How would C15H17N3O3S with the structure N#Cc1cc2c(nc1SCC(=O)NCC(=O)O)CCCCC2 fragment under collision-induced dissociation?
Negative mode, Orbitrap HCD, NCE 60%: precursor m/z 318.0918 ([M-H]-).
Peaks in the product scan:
41.9979|11%;46.9954|16%;57.9749|13%;70.0290|10%;74.0238|40%;90.9849|100%;100.0030|6%;171.0912|23%
178.0678|6%;187.0859|15%;203.0629|47%;217.0785|31%
